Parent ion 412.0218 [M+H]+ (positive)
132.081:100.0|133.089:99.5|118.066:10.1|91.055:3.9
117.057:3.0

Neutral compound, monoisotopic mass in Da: 411.0140. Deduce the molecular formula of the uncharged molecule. C17H18BrNO4S. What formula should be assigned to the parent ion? C17H19BrNO4S+. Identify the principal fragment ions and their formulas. 133.089 C9H11N+; 132.081 C9H10N+; 118.066 C8H8N+; 91.055 C7H7+. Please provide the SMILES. COc1cc(S(=O)(=O)N2CCCc3ccccc32)c(OC)cc1Br. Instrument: Bruker timsTOF Pro 2. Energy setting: 60 eV. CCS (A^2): 179.4.
